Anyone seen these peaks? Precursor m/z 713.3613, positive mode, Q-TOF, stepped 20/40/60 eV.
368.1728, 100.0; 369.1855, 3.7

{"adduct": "[2M+Na]+", "formula": "C19H24FN3O2"}
